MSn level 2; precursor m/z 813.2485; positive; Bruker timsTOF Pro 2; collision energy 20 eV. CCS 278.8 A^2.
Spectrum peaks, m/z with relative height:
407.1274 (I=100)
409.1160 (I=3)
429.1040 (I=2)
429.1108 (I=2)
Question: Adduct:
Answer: [2M+H]+
Question: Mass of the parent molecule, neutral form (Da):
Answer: 406.1199
Question: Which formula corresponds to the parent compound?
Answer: C19H22N2O6S
Question: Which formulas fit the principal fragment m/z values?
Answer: 407.1274 C19H23N2O6S+
